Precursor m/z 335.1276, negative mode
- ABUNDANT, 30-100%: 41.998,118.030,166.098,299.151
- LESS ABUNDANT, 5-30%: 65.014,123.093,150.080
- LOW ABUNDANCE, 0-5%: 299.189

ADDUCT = [M+Cl]-
NEUTRAL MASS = 300.1586
CANDIDATE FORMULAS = C13H24ClF3N2 (+0.6 ppm), C16H20N4O2 (-1.4 ppm), C11H23F3N4S (-4.5 ppm), C10H26Cl2N6 (-4.7 ppm); 14 CHNOPSFCl formulas within 5 ppm
FORMULA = C16H20N4O2
FRAGMENTS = 299.151 C16H19N4O2-; 166.098 C8H12N3O-; 123.093 C7H11N2-; 118.030 C7H4NO-; 65.014 C3HN2-; 41.998 CNO-
DIAGNOSTIC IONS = 41.998 = cyanate
SMILES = COc1ccc(C=NNC(=O)c2cc(C(C)(C)C)[nH]n2)cc1
INSTRUMENT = Orbitrap ID-X, MSn scans merged into one pseudo-MS2
COLLISION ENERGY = NCE 15/20/40/60 merged
